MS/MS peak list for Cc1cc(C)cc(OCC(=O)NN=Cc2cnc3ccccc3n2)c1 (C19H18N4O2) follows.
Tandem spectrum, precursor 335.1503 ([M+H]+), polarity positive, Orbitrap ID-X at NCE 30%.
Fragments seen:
Mid (5 to 30%) at m/z 123.0804 [C8H11O+]	143.0604 [C9H7N2+]	156.0556 [C9H6N3+]	157.0761 [C10H9N2+]	160.0757 [C10H10NO+]	161.0709 [C9H9N2O+]	161.0839 [C10H11NO+]	163.0755 [C10H11O2+].
High (over 30%) at m/z 135.0804 [C9H11O+]	170.0714	173.0823 [C9H9N4+]	185.0823 [C10H9N4+].
